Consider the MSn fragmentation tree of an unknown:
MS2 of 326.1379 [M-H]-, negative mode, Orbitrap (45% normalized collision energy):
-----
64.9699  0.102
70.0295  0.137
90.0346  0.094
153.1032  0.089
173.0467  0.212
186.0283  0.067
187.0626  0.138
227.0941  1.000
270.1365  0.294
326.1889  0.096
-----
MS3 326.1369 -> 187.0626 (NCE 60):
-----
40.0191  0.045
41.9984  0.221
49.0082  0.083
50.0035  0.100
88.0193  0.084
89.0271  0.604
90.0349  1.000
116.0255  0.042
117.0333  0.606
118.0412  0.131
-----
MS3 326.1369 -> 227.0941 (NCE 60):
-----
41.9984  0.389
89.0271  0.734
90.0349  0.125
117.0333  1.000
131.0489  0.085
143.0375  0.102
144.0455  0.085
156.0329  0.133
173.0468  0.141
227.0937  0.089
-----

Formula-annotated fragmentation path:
C15H16N7O2- -(C6H9N3O)-> C9H7N4O-
C15H16N7O2- -(C3H5N3O)-> C12H11N4O-
1. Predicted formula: C15H17N7O2
2. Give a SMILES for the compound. O=C(c1ccc2n[nH]nc2c1)N1CCCC(n2cc(CO)nn2)C1
